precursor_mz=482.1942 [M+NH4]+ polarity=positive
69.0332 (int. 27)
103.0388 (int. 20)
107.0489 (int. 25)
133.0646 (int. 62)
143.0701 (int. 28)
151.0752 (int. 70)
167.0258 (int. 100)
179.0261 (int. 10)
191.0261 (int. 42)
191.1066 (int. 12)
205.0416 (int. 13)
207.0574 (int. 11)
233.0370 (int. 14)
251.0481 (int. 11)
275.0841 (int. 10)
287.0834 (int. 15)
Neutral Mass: 464.1602
Candidate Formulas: C24H29ClO7 (+0.4 ppm), C31H25FOS (-1.4 ppm), C24H22F2N6S (+1.9 ppm), C24H25N4O4P (-2.1 ppm); 146 CHNOPSFCl formulas within 5 ppm
Formula: C24H29ClO7
Fragments: 287.0834 C17H16ClO2+; 191.0261 C11H8ClO+; 167.0258 C9H8ClO+; 151.0752 C9H11O2+; 133.0646 C9H9O+; 107.0489 C7H7O+; 103.0388 C4H7O3+; 69.0332 C4H5O+
Smiles: OCC1OC(c2ccc(Cl)c(Cc3ccc(OCCOC4CC4)cc3)c2)C(O)C(O)C1O
Name: Bexagliflozin
Instrument: Orbitrap ID-X
Collision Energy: 20% (normalized)
